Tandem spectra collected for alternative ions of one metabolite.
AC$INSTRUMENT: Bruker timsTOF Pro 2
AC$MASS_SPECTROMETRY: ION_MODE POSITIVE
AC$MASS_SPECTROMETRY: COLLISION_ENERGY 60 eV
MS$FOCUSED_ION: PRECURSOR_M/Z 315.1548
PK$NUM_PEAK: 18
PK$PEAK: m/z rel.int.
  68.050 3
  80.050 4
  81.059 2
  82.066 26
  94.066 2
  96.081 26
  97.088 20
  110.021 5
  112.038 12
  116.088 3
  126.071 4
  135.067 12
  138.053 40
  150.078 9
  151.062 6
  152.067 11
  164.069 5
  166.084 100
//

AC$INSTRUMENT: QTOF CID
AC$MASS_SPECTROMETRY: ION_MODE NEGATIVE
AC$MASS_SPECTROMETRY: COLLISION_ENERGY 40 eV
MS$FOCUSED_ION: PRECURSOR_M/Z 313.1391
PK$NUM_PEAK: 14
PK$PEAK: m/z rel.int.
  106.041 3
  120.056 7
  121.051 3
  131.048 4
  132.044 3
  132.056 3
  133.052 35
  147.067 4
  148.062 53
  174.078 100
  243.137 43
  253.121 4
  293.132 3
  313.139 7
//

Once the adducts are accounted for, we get 314.1475 from 315.1548 as [M+H]+; 314.1464 from 313.1391 as [M-H]-.
Question: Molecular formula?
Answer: C13H17F3N6
Question: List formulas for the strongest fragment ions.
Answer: from the [M+H]+ precursor, 166.084 C7H11F3N+, 138.053 C5H7F3N+, 97.088 C6H11N+, 96.081 C6H10N+, 82.066 C5H8N+
Question: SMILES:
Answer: Cc1nnc2ccc(NC3CCC(C(F)(F)F)N(C)C3)nn12
